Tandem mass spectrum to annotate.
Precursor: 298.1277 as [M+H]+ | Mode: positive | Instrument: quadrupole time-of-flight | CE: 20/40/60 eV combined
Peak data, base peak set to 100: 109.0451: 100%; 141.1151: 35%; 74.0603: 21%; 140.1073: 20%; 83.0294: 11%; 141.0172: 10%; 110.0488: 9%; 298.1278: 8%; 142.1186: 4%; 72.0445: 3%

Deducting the [M+H]+ adduct from the precursor gives 298.1277 - 1.0073 = 297.1204 Da.
Of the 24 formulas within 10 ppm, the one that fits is C15H20FNO2S (+1.8 ppm, RDBE 6).
Explaining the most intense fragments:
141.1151 C8H15NO+, loss of C7H6FOS
141.0172 C7H6FS+, loss of C8H15NO2
140.1073 C8H14NO+, loss of C7H7FOS
109.0451 C7H6F+, loss of C8H15NO2S; fluorobenzyl
74.0603 C3H8NO+, loss of C12H13FOS
Conclusion: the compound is CC(C(=O)NC1CCCC1)S(=O)Cc1ccccc1F, formula C15H20FNO2S.
